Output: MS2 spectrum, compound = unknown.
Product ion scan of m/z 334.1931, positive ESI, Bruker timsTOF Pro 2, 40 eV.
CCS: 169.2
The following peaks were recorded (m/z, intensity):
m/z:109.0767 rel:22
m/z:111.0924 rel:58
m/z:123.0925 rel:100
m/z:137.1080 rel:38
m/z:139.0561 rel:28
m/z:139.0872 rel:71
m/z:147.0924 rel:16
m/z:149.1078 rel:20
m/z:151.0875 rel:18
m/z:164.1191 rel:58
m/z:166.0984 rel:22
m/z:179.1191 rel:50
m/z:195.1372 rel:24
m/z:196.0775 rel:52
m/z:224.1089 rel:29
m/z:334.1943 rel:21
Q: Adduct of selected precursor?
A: [M+H]+
Q: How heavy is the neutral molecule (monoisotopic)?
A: 333.1853
Q: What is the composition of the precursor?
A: C18H25FN3O2+
Q: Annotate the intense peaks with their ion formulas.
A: 224.1089 C12H15FNO2+, 196.0775 C10H11FNO2+, 149.1078 C9H13N2+, 139.0561 C8H8FO+, 111.0924 C6H11N2+
Q: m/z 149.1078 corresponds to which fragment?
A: C9H13N2+
Q: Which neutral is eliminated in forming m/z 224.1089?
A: C6H10N2
Q: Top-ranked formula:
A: C18H24FN3O2
Q: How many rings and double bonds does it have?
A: 8
Q: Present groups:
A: secondary amine; benzene ring; pyrazole; aryl fluoride
Q: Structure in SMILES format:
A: Cc1nn(C)c(C)c1C1OCCC1NCCOc1ccccc1F
